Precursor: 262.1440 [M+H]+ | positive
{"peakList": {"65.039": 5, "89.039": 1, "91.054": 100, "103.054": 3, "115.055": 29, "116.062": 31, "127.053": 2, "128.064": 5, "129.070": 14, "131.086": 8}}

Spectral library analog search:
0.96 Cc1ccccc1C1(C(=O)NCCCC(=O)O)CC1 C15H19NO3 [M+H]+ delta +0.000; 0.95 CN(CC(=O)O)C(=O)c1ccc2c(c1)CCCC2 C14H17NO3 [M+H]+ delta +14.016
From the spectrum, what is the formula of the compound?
C15H19NO3
What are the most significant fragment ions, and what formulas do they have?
131.086 C10H11+, 129.070 C10H9+, 128.064 C10H8+, 116.062 C9H8+, 115.055 C9H7+, 91.054 C7H7+
What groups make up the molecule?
carboxylic acid; amide; benzene ring
Structure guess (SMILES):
Cc1ccccc1C1(C(=O)N(C)CCC(=O)O)CC1
Which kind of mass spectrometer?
Bruker timsTOF Pro 2
Collision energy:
60 eV
Collision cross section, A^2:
155.9
